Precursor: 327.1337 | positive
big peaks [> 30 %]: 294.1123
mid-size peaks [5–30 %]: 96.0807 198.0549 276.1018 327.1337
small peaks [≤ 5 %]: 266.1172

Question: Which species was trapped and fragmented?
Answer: [M+H]+
Question: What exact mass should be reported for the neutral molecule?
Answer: 326.1267
Question: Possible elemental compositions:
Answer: C18H18N2O4 (-0.7 ppm), C12H19N6O3P (+2.4 ppm), C11H24ClN4O3P (-3.2 ppm), C13H27ClN2OS2 (+3.3 ppm), C15H19FN2O5 (-4.2 ppm); 27 CHNOPSFCl formulas within 5 ppm
Question: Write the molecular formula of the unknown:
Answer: C18H18N2O4
Question: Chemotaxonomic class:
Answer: Organoheterocyclic compounds > Isoquinolines and derivatives > Isoquinolones and derivatives
Question: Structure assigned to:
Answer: scriptaid
Question: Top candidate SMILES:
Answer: O=C(CCCCCN1C(=O)c2cccc3cccc(c23)C1=O)NO
Question: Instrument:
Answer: Orbitrap ID-X
Question: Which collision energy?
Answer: 15% (normalized)
